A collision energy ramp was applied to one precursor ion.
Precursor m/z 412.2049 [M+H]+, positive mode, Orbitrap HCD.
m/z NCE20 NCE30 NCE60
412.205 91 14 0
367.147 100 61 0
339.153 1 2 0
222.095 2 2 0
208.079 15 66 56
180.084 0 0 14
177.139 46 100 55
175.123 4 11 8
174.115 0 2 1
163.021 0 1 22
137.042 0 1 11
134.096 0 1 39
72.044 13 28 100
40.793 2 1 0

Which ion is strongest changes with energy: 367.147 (C21H23N2O2S+) at the low end, 72.044 (C3H6NO+) at the high end.
1. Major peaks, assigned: 367.147 C21H23N2O2S+, 208.079 C11H14NOS+, 180.084 C10H14NS+, 177.139 C11H17N2+, 175.123 C11H15N2+, 163.021 C9H7OS+, 137.042 C8H9S+, 134.096 C9H12N+
2. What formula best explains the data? C23H29N3O2S
3. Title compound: N,N-DIMETHYL-5-[4-(3-METHYLPHENYL)PIPERAZINE-1-CARBONYL]-4,5,6,7-TETRAHYDRO-1-BENZOTHIOPHENE-2-CARBOXAMIDE
4. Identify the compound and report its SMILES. Cc1cccc(N2CCN(C(=O)C3CCc4sc(C(=O)N(C)C)cc4C3)CC2)c1
